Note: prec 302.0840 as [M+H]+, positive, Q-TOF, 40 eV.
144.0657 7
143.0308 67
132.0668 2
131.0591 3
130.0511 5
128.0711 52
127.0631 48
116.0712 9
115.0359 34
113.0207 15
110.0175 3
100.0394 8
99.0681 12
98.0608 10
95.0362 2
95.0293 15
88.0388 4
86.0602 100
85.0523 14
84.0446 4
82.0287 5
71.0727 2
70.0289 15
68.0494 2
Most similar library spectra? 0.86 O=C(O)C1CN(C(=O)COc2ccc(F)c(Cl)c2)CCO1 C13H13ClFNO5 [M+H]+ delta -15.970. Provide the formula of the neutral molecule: C13H13F2NO5. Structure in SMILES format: OC(=O)C1CN(C(=O)COc2ccc(F)cc2F)CCO1.
